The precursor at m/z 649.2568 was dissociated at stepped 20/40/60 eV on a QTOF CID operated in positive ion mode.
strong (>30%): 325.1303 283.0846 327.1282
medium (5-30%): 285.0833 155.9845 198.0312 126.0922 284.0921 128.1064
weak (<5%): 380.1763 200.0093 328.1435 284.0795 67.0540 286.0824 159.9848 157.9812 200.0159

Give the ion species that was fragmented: [2M+H]+. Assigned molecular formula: C16H21ClN2O3. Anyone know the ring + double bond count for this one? 7. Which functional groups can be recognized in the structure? amide; pyridine; morpholine; aryl chloride. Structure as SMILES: CC(C)Oc1ncc(C(=O)N2CCOC3CCCC32)cc1Cl. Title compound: 3-chloro-5-{octahydrocyclopenta[b][1,4]oxazine-4-carbonyl}-2-(propan-2-yloxy)pyridine.
